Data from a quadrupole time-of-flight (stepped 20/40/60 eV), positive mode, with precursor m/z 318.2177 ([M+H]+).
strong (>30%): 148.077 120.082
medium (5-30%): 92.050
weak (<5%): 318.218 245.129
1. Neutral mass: 317.2103
2. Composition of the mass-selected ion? C18H28N3O2+
3. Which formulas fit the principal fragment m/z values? 148.077 C9H10NO+, 120.082 C8H10N+, 92.050 C6H6N+
4. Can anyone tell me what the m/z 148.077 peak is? C9H10NO+
5. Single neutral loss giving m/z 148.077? C9H18N2O
6. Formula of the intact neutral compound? C18H27N3O2
7. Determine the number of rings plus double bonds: 7
8. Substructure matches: amide, pyridine, pyrrolidine
9. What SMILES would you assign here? CCN(CC)C(=O)C1CCCN1C(=O)CCCc1ccccn1
